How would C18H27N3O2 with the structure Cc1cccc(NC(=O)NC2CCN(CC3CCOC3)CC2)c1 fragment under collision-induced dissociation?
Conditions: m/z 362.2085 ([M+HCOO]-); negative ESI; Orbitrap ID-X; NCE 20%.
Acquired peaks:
Major [above 30% of base peak]: 44.9980. Moderate [5-30%]: 106.0664 [C7H8N-] 316.2045 [C18H26N3O2-].
